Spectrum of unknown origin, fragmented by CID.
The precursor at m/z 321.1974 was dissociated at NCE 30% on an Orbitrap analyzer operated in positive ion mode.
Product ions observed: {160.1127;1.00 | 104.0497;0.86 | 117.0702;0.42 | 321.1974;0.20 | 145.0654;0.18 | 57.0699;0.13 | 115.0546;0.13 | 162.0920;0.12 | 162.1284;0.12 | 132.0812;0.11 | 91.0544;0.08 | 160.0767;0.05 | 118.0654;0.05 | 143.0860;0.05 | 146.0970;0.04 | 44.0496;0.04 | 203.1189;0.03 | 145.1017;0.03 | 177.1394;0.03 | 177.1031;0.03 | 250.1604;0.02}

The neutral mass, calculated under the [M+H]+ assumption, is 321.1974 - 1.0073 = 320.1901 Da.
Filtering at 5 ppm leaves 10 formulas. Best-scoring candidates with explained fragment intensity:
C18H25FN2O2 +0.4 ppm, 99%
C19H29O2P -1.2 ppm, 29%
C20H29ClO -1.8 ppm, 29%
C21H24N2O +3.9 ppm, 100%
Result: C21H24N2O (+3.9 ppm, RDBE 11). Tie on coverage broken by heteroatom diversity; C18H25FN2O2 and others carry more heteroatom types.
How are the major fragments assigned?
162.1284 C11H16N+, loss of C10H9NO
162.0920 C10H12NO+, loss of C11H13N
160.1127 C11H14N+, loss of C10H11NO
145.0654 C10H9O+, loss of C11H16N2
132.0812 C9H10N+, loss of C12H15NO
117.0702 C9H9+, loss of C12H16N2O
115.0546 C9H7+, loss of C12H18N2O
104.0497 C7H6N+, loss of C14H19NO
57.0699 C4H9+, loss of C17H16N2O; butyl cation
Each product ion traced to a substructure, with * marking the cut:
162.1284 *N=C(CC(C)C)c1ccccc1
162.0920 *NC(=O)C1CC1c1ccccc1
160.1127 *N=C(CC(C)C)c1ccccc1
145.0654 *C(=O)C1CC1c1ccccc1
We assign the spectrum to N'-(3-methyl-1-phenylbutylidene)-2-phenylcyclopropanecarbohydrazide, formula C21H24N2O, SMILES CC(C)CC(=NNC(=O)C1CC1c1ccccc1)c1ccccc1.
